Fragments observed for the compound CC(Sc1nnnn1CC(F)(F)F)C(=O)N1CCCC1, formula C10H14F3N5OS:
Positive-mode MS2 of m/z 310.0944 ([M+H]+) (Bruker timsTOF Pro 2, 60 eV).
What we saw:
above 30% of base peak: m/z 98.060; 102.037
5-30%: m/z 70.065; 98.097
below 5%: m/z 68.049; 69.058; 72.080; 73.011; 104.033; 126.092; 130.069
Ion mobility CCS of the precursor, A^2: 161.6
